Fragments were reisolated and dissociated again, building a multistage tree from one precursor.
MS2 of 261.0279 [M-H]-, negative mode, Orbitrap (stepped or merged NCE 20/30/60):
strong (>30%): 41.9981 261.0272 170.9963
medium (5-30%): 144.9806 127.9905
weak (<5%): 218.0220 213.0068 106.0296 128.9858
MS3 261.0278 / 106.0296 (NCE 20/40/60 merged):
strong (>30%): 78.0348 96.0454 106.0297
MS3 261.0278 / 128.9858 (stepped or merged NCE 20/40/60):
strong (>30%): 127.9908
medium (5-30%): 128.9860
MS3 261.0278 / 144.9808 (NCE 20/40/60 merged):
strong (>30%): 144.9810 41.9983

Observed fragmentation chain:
C9H10ClN2O5-, minus C5H8O4 gives C4H2ClN2O-
C9H10ClN2O5-, minus C5H8O3 gives C4H2ClN2O2-
Formula	C9H11ClN2O5
Smiles	O=c1[nH]c(=O)n(C2CC(O)C(CO)O2)cc1Cl
Name	5-Chloro-2'-deoxyuridine
